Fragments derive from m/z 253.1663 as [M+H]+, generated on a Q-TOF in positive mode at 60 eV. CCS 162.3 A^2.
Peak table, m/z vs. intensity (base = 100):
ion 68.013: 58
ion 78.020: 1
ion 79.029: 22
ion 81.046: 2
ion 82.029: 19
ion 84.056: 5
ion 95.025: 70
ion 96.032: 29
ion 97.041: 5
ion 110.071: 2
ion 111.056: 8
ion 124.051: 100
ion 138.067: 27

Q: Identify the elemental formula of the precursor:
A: C12H21N4O2+
Q: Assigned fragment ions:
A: 138.067 C6H8N3O+, 124.051 C5H6N3O+, 111.056 C5H7N2O+, 96.032 C4H4N2O+, 95.025 C4H3N2O+, 82.029 C4H4NO+, 79.029 C4H3N2+, 68.013 C3H2NO+
Q: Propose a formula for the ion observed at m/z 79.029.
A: C4H3N2+
Q: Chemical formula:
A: C12H20N4O2
Q: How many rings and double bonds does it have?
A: 5
Q: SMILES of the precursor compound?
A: CCOc1cc(N(C)CC(=O)NC(C)C)ncn1
Q: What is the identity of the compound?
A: 2-[(6-ethoxypyrimidin-4-yl)(methyl)amino]-N-(propan-2-yl)acetamide
